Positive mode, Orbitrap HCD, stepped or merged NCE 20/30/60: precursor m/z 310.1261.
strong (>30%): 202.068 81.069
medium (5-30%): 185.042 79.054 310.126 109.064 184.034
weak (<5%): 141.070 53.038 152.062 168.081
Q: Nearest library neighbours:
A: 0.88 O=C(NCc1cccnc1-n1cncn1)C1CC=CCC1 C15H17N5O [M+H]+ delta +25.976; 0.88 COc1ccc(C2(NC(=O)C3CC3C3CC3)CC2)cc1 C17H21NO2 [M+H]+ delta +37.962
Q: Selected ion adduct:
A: [M+H-H2O]+
Q: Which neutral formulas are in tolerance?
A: C19H21NO2S (+0.3 ppm), C16H22FNO3S (-3.2 ppm), C9H22N5O6P (-4.2 ppm); 22 CHNOPSFCl formulas within 5 ppm
Q: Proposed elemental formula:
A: C19H21NO2S
Q: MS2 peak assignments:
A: 202.068 C12H12NS+, 185.042 C12H9S+, 81.069 C6H9+
Q: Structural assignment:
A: C(O)(CNC(=O)C1CC=CCC1)c1ccc(-c2cccs2)cc1
